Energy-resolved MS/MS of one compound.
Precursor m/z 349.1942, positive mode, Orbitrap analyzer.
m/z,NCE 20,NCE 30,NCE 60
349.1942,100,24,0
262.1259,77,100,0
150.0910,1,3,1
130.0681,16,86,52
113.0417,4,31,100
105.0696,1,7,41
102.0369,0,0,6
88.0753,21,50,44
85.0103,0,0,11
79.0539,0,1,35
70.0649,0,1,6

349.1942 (C19H29N2O2S+) dominates at low energy and 113.0417 (C6H9S+) at high energy.
Precursor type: [M+H]+. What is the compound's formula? C19H28N2O2S. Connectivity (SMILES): Cc1cccc(CC(=O)NCC2(N3CCOCC3)CCSCC2)c1.
